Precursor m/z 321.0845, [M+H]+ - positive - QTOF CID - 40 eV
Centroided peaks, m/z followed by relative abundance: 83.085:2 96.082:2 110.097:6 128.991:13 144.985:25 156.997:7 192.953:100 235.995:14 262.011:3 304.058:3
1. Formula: C13H18ClFN2O2S
2. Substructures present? primary amine, sulfonamide, benzene ring, piperidine, aryl fluoride, aryl chloride
3. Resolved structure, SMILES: CC(N)C1CCCN(S(=O)(=O)c2ccc(Cl)cc2F)C1
